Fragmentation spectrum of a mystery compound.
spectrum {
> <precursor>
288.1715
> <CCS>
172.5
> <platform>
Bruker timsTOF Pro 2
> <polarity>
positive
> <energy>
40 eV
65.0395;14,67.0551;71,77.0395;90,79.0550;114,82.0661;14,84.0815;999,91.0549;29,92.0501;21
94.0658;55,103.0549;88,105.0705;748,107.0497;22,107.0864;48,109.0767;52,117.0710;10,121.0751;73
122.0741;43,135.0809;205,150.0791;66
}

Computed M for [M+H-H2O]+: 288.1715 + 17.0033 = 305.1748
Searched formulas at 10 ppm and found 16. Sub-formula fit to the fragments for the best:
C9H23N9OS +0.5 ppm, 95%
C16H23N3O3 +2.8 ppm, 97%
C10H24N7O2P +6.2 ppm, 97%
C9H20FN9O2 +7.8 ppm, 97%
Result: C16H23N3O3 (+2.8 ppm, RDBE 7). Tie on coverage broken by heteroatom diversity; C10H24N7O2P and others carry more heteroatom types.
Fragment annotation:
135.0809 C9H11O+, loss of C7H11N3O
121.0751 C7H9N2+, loss of C9H13NO2
84.0815 C5H10N+, loss of C11H12N2O2; tetrahydropyridinium (piperidine type)
79.0550 C6H7+, loss of C10H15N3O2
77.0395 C6H5+, loss of C10H17N3O2
Hence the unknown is Cn1cccc1C1COCCN1C(=O)CN1CCCCC1=O, corresponding to C16H23N3O3.
Stereo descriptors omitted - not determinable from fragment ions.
